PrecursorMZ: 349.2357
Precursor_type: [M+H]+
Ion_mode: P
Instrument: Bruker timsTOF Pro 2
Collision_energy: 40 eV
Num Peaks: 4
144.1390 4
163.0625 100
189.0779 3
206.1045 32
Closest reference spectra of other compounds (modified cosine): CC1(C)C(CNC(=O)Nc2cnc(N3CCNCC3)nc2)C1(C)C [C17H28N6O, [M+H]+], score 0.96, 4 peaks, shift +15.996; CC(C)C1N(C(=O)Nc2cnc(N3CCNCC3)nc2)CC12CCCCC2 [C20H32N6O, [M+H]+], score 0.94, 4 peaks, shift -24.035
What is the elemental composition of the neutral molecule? C17H28N6O2
Determine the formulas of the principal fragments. 206.1045 C9H12N5O+; 163.0625 C7H7N4O+; 144.1390 C8H18NO+
Molecular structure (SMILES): O=C(Nc1cnc(N2CCNCC2)nc1)N1CCCC(CCO)CC1
